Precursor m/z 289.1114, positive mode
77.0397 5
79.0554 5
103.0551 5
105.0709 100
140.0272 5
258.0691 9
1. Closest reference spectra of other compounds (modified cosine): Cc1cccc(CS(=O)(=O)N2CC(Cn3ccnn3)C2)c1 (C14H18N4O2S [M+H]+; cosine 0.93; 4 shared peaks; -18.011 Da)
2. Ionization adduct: [M+H]+
3. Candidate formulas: C14H16N4OS (-1.2 ppm), C8H15F3N4O4 (-1.4 ppm), C16H17ClN2O (+4.1 ppm), C12H23Cl2FO2 (-6.2 ppm), C11H17ClF4N2 (+8.6 ppm); 36 CHNOPSFCl formulas within 10 ppm
4. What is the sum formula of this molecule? C16H17ClN2O
5. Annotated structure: CNC(=O)c1ccc(NCc2cccc(C)c2)cc1Cl
6. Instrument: Bruker timsTOF Pro 2
7. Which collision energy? 40 eV
